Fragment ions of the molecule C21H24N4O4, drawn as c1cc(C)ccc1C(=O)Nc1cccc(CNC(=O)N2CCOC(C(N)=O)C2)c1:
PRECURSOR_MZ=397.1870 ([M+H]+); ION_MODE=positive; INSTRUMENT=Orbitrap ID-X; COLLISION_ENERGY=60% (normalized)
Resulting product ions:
# +++ (30-100%)
86.0597 / 132.0441
# ++ (5-30%)
58.0649 / 119.0489 / 131.0812
# + (0-5%)
56.0493 / 91.0540 / 102.0547 / 109.0645 / 114.0547 / 223.0992 / 224.1070
